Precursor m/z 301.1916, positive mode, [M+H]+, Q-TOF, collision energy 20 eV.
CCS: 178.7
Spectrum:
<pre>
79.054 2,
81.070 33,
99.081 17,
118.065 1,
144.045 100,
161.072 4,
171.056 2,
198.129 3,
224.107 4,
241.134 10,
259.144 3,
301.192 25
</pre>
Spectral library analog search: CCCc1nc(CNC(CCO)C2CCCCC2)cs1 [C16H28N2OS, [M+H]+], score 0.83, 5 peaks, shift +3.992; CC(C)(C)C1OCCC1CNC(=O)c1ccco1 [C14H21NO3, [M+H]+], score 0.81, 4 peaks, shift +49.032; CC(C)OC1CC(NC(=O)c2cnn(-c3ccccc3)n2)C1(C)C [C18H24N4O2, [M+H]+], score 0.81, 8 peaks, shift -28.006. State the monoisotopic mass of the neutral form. 300.1838. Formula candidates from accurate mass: C10H26ClFN6O (+0.9 ppm), C9H26FN6O2P (+1.4 ppm), C18H24N2O2 (+1.8 ppm), C15H25FN2O3 (-2.0 ppm), C13H25ClN6 (+4.7 ppm); 17 CHNOPSFCl formulas within 10 ppm. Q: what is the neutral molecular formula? C18H24N2O2. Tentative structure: CC(C)OC1CC(NC(=O)c2cccc3cc[nH]c23)C1(C)C.
